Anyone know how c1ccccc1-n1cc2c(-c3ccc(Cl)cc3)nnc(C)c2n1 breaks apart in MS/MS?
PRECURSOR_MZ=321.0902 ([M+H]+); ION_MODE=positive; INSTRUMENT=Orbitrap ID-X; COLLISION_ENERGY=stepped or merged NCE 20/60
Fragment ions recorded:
321.090 999 C18H14ClN4+
285.114 36 C18H13N4+
280.064 26
245.095 37
244.087 46
177.021 74
162.010 23
152.026 44
143.060 30
139.006 25
135.080 47
129.044 21
105.070 26
104.049 87
95.049 22
77.038 29 C6H5+
